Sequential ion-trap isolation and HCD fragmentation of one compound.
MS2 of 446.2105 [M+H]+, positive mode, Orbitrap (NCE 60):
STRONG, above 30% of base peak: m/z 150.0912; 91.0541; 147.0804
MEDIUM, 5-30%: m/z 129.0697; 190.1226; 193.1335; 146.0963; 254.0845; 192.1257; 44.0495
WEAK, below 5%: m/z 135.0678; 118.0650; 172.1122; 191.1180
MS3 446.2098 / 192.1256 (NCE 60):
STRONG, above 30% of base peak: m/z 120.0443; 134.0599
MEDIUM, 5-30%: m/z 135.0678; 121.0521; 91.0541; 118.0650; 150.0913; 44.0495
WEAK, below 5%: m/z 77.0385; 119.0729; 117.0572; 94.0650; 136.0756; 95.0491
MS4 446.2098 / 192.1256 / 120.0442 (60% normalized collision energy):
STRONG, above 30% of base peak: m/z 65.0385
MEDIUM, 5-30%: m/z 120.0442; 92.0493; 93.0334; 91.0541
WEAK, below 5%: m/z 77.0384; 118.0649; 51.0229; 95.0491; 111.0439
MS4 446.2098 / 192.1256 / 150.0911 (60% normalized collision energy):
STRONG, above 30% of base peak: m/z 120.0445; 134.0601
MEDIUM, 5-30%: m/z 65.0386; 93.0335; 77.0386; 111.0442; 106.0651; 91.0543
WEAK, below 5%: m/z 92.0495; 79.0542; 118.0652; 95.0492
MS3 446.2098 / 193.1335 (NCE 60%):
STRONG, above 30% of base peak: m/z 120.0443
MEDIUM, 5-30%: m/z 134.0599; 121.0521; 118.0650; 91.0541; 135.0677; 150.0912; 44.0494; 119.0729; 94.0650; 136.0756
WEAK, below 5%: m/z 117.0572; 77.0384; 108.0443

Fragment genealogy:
C23H32N3O4S+, minus C12H16NO3S gives C11H16N2O+, minus C4H10N gives C7H6NO+
C23H32N3O4S+, minus C12H16NO3S gives C11H16N2O+, minus C2H4N gives C9H12NO+
C23H32N3O4S+, minus C12H15NO3S gives C11H17N2O+
- From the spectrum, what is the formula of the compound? C23H31N3O4S
- Structure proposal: COc1ccccc1N1CCN(S(=O)(=O)CCNC(=O)CCCc2ccccc2)CC1
